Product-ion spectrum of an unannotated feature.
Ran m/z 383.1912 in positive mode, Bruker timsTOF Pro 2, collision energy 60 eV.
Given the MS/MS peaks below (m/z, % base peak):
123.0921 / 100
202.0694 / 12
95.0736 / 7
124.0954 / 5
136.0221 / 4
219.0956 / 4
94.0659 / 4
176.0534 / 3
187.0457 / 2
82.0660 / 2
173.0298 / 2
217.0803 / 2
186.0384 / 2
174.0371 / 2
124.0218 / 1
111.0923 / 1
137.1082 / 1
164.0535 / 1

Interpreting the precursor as [M+H]+ gives M = 383.1912 - 1.0073, i.e. 382.1839 Da.
Formula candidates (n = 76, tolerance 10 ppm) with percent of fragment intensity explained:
C18H27FN4O2S +0.1 ppm, 93%
C11H27N8O5P -0.7 ppm, 91%
C19H31N2O2PS -1.2 ppm, 94%
C21H26N4OS +3.1 ppm, 92%
C21H26N4OS and C19H31N2O2PS explain the fragments about equally well. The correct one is C21H26N4OS (+3.1 ppm, RDBE 11).
Fragment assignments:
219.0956 C12H15N2S+, loss of C9H12N2O
202.0694 C12H12NS+, loss of C9H15N3O
136.0221 C7H6NS+, loss of C14H21N3O
123.0921 C7H11N2+, loss of C14H16N2OS
95.0736 C6H9N+, loss of C15H18N3OS
Which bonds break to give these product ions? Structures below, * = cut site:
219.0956 *N1CCC(c2nc3ccccc3s2)CC1
202.0694 *CCC(CC*)c1nc2ccccc2s1
136.0221 *c1nc2ccccc2s1
123.0921 *Cc1c(C)nn(C)c1C
Everything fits s1c(C2CCN(C(=O)CCc3c(C)nn(C)c3C)CC2)nc2ccccc12, a C21H26N4OS molecule.
